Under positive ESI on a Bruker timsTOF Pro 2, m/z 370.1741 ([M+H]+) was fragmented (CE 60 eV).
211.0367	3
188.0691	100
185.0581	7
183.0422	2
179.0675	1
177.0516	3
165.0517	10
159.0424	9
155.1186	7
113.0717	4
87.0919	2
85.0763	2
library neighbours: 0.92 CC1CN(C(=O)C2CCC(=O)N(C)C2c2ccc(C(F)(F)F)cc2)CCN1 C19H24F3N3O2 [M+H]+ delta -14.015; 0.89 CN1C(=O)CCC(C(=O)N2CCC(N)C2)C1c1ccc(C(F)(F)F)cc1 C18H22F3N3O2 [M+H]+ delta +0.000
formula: C18H22F3N3O2
fragments: 188.0691 C9H9F3N+, 159.0424 C8H6F3+, 155.1186 C8H15N2O+
groups: amide, lactam, secondary amine, benzene ring, piperazine, trifluoromethyl
smiles: CN1C(=O)CCC(C(=O)N2CCNCC2)C1c1ccc(C(F)(F)F)cc1
